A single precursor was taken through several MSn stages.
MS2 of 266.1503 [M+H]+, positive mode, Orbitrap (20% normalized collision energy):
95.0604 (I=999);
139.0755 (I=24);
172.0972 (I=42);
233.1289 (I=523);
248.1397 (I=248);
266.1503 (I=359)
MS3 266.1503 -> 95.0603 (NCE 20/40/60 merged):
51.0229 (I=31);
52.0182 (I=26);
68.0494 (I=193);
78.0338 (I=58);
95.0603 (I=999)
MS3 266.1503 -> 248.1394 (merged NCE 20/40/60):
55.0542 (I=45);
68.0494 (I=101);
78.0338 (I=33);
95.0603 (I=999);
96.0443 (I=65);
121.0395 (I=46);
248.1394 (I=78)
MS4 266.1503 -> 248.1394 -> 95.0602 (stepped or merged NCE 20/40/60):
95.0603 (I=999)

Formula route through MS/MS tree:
C13H20N3O3+ -(C8H13NO3)-> C5H7N2+
C13H20N3O3+ -(H2O)-> C13H18N3O2+ -(C8H11NO2)-> C5H7N2+
Give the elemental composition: C13H19N3O3. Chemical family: Organoheterocyclic compounds > Pyridines and derivatives. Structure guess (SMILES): O=C(CCCCCCC(=O)Nc1cccnc1)NO. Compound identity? pyroxamide.
